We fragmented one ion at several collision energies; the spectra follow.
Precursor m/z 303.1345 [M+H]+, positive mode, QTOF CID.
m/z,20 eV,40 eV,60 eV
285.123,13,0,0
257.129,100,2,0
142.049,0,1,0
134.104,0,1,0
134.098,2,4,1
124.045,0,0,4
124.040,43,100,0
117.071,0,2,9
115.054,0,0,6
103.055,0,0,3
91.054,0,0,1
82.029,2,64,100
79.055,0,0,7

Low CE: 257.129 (C15H17N2O2+) most intense. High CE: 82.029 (C4H4NO+) most intense.
{"fragments": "285.123 C16H17N2O3+, 257.129 C15H17N2O2+, 124.040 C6H6NO2+, 82.029 C4H4NO+", "formula": "C16H18N2O4", "smiles": "Cc1noc(C)c1C(=O)NCC(C)(C(=O)O)c1ccccc1"}
